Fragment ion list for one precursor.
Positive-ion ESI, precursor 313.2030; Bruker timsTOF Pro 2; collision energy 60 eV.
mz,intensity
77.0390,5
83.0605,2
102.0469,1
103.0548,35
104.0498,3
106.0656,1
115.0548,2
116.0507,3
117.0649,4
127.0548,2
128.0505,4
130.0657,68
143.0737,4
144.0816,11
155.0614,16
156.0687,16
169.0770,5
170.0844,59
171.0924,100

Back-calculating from [M+H]+, 313.2030 - 1.0073 yields a neutral mass of 312.1957 Da.
Got 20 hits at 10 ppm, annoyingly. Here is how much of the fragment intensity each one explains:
C18H24N4O +2.3 ppm, 98%
C8H22F2N10O +3.6 ppm, 62%
C11H21FN10 +7.2 ppm, 61%
Most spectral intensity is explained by C18H24N4O; it sits at +2.3 ppm with RDBE 9.
MS2 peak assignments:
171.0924 C11H11N2+, loss of C7H14N2O
170.0844 C11H10N2+, loss of C7H15N2O
156.0687 C10H8N2+, loss of C8H17N2O
155.0614 C10H7N2+, loss of C8H18N2O
77.0390 C6H5+, loss of C12H20N4O; phenyl
Q: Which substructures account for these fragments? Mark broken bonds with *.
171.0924 *C(c1ccccc1)c1nccn1C
170.0844 *C(c1ccccc1)c1nccn1C
156.0687 *C(c1ccccc1)c1nccn1*
155.0614 *C(c1ccccc1)c1nccn1*
Confirmed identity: 3-cyclohexyl-1-[(1-methyl-1H-imidazol-2-yl)(phenyl)methyl]urea, C18H24N4O, Cn1ccnc1C(NC(=O)NC1CCCCC1)c1ccccc1
